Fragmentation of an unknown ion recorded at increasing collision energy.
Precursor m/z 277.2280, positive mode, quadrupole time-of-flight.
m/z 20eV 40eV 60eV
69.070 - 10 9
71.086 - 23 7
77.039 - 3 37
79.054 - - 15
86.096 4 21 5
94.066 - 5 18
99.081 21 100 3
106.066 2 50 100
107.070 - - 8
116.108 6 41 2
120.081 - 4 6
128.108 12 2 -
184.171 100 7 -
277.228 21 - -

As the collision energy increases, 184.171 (C11H22NO+) gives way to 106.066 (C7H8N+) as the dominant ion.
{"adduct": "[M+H]+", "fragments": "184.171 C11H22NO+; 128.108 C7H14NO+; 116.108 C6H14NO+; 106.066 C7H8N+; 99.081 C6H11O+; 94.066 C6H8N+; 86.096 C5H12N+; 79.054 C6H7+", "formula": "C17H28N2O", "smiles": "CC(C)C(CNC(=O)CC(C)(C)C)Nc1ccccc1", "name": "3,3-dimethyl-N-[3-methyl-2-(phenylamino)butyl]butanamide"}
